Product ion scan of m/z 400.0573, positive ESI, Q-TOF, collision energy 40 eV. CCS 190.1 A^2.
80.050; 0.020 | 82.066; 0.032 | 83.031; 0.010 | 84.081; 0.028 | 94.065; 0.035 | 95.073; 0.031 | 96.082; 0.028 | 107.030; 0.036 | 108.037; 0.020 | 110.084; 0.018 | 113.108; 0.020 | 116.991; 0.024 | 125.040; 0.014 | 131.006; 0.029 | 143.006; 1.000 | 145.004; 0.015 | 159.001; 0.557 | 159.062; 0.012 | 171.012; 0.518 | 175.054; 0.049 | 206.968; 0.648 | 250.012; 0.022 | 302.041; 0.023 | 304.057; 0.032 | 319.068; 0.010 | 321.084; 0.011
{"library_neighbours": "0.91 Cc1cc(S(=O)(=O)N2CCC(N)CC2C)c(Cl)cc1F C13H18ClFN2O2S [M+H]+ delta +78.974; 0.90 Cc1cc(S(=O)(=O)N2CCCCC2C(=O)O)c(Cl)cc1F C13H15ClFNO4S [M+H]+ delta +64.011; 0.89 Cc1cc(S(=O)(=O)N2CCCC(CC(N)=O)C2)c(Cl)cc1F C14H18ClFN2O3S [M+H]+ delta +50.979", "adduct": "[M+H]+", "formula": "C13H19ClFN3O4S2", "fragments": "304.057 C13H16ClFNO2S+; 143.006 C7H5ClF+; 107.030 C7H4F+; 95.073 C6H9N+; 94.065 C6H8N+; 82.066 C5H8N+", "diagnostic_ions": "84.081 = tetrahydropyridinium (piperidine type)", "smiles": "c1(F)cc(Cl)c(S(=O)(=O)N2CCCC(CNS(N)(=O)=O)C2)cc1C"}
